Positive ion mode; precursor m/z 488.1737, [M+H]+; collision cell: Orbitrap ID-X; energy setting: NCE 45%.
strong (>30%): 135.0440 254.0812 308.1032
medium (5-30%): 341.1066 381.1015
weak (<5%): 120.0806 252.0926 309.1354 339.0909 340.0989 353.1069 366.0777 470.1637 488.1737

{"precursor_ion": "C26H26N5O3S+", "fragments": "381.1015 C19H17N4O3S+, 341.1066 C17H17N4O2S+, 339.0909 C17H15N4O2S+, 135.0440 C8H7O2+", "diagnostic_ions": "135.0440 = methylenedioxybenzyl or methoxybenzoyl", "formula": "C26H25N5O3S", "smiles": "COc1ccccc1C(=O)Nc1ccc(-c2nnc(SCC(=O)Nc3ccc(C)cc3)n2C)cc1"}
